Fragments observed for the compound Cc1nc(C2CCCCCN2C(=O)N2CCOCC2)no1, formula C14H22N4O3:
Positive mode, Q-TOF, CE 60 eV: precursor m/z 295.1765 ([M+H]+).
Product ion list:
- above 30% of base peak: 70.0291 [C3H4NO+]	79.0546 [C6H7+]	77.0388 [C6H5+]	98.0972 [C6H12N+]	81.0702 [C6H9+]	82.0654 [C5H8N+]	81.0451 [C4H5N2+]	106.0653 [C7H8N+]
